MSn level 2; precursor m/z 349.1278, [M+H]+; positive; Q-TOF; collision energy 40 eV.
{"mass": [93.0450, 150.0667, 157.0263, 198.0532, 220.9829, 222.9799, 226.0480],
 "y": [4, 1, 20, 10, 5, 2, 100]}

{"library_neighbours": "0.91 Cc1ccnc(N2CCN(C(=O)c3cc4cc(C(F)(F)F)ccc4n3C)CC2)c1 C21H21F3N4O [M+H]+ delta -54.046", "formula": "C17H15F3N4O", "smiles": "CN(Cc1cnccn1)C(=O)c1cc2cc(C(F)(F)F)ccc2n1C", "name": "N,1-dimethyl-N-[(pyrazin-2-yl)methyl]-5-(trifluoromethyl)-1H-indole-2-carboxamide"}
